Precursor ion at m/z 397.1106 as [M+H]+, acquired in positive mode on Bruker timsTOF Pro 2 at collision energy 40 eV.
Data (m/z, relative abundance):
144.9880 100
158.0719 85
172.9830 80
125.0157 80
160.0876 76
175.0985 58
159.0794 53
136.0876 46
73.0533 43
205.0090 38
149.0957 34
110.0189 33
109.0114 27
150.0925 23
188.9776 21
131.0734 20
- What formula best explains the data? C17H21ClN4O3S
- Inferred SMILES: COC1CC(c2nc(C3CC3)n[nH]2)N(S(=O)(=O)c2c(C)cccc2Cl)C1
